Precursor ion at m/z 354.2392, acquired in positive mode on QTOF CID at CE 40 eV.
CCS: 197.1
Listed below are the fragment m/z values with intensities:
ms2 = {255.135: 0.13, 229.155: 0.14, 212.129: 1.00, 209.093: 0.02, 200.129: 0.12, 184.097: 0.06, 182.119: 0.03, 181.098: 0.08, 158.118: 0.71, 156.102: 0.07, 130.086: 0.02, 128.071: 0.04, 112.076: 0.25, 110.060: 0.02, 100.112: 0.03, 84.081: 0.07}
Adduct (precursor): [M+H]+. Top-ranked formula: C18H31N3O4. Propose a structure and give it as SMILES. CCOC(=O)C1CCN(C(=O)CCNC(=O)NC2CCCCC2)CC1.
